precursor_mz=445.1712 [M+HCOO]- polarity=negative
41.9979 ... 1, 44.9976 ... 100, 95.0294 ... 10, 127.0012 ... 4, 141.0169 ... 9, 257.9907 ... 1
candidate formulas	C17H30F2O6S (-0.3 ppm), C21H25FN4OS (-0.8 ppm), C15H25ClN8O3 (-2.0 ppm), C12H25F5N4O5 (-3.8 ppm), C13H24ClF3N8O (+4.1 ppm); 57 CHNOPSFCl formulas within 5 ppm
formula	C21H25FN4OS
groups	amide; thioether; benzene ring; piperidine; aryl fluoride
smiles	O=C(CSc1ccc(F)cc1)NC1CCN(c2cc3c(nn2)CCCC3)CC1
instrument	Orbitrap ID-X
collision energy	NCE 60%
